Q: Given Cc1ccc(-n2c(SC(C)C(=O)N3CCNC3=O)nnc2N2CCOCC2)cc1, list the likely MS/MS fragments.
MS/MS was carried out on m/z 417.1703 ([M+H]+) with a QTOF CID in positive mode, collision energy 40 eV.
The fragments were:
87.057=29 "C3H7N2O+"|99.056=12 "C4H7N2O+"|113.072=3 "C5H9N2O+"|114.056=16 "C5H8NO2+"|141.067=66 "C6H9N2O2+"|182.093=63|203.118=3|214.111=13|275.097=10 "C13H15N4OS+"|277.113=100 "C13H17N4OS+"|303.128=8 "C15H19N4OS+"|331.123=44 "C16H19N4O2S+"
